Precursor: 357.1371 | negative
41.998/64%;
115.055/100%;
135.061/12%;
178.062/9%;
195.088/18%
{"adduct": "[M-H]-", "formula": "C18H19FN4O3", "fragments": "195.088 C8H11N4O2-, 115.055 C9H7-, 41.998 CNO-", "name": "N-[(3S)-1-(2,6-dioxo-1,2,3,6-tetrahydropyrimidin-4-yl)pyrrolidin-3-yl]-4-(2-fluorophenyl)but-3-enamide", "smiles": "O=C(CC=Cc1ccccc1F)NC1CCN(c2cc(=O)[nH]c(=O)[nH]2)C1", "instrument": "Orbitrap ID-X", "collision_energy": "NCE 60%"}
